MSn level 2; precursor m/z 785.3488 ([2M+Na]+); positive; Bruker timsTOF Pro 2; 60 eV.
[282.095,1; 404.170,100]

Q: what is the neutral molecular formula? C20H23N5O3. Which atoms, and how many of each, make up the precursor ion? C40H46N10NaO6+. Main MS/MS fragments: 404.170 C20H23N5NaO3+.
